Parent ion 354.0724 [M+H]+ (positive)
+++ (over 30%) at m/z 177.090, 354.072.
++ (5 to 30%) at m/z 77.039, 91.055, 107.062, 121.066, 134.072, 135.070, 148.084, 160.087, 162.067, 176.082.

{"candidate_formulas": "C15H13F2N3O3S (+1.6 ppm), C18H12FN3O2S (+4.8 ppm), C15H8FN7O3 (-6.1 ppm), C10H22ClFNO5PS (+6.3 ppm); 124 CHNOPSFCl formulas within 10 ppm", "formula": "C15H13F2N3O3S", "precursor_ion": "C15H14F2N3O3S+", "fragments": "176.082 C9H10N3O+, 160.087 C9H10N3+, 134.072 C7H8N3+", "rdbe": "10", "name": "2,5-difluoro-N-[4-methyl-3-(5-methylfuran-2-yl)-1H-pyrazol-5-yl]benzene-1-sulfonamide", "smiles": "Cc1ccc(-c2n[nH]c(NS(=O)(=O)c3cc(F)ccc3F)c2C)o1", "instrument": "Bruker timsTOF Pro 2", "collision_energy": "20/40/60 eV combined", "ccs": "178.2"}
